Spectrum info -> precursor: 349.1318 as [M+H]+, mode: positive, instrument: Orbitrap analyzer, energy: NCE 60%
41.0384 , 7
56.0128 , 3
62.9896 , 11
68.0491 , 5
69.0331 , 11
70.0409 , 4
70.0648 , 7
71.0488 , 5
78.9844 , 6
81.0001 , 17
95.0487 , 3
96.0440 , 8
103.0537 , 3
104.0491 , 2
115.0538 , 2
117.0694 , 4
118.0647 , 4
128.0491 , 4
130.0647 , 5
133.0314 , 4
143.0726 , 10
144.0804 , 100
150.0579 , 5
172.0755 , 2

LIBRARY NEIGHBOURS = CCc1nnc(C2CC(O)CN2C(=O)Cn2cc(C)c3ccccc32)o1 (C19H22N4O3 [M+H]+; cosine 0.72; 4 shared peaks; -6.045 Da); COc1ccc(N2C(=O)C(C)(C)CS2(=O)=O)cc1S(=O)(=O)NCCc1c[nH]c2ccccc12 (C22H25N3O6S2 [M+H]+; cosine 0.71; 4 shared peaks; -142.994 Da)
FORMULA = C16H20N4O3S
FRAGMENTS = 96.0440 C5H6NO+; 81.0001 CH5O2S+; 70.0648 C4H8N+; 69.0331 C4H5O+; 62.9896 CH3OS+
SMILES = Cc1c(CC(=O)N2CCC(S(C)(=O)=O)C2)nnn1-c1ccccc1
